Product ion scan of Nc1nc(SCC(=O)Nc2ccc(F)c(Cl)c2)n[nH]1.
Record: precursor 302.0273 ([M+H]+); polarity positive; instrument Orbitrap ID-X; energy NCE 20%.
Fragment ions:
>30% | 129.0228 [C3H5N4S+], 157.0177 [C4H5N4OS+]
5-30% | 302.0272 [C10H10ClFN5OS+]
<5% | 62.0182, 117.0228 [C2H5N4S+], 284.0168 [C10H8ClFN5S+]
